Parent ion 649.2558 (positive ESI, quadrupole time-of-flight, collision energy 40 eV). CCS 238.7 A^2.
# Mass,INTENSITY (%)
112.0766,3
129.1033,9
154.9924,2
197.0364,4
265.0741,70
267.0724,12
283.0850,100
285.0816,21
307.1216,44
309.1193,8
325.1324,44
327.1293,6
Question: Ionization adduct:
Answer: [2M+H]+
Question: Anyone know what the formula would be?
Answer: C16H21ClN2O3
Question: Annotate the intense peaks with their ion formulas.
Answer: 307.1216 C16H20ClN2O2+, 283.0850 C13H16ClN2O3+, 265.0741 C13H14ClN2O2+
Question: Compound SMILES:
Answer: CC(C)Oc1ccc(Cl)cc1C(=O)NCC1CCCC(=O)N1
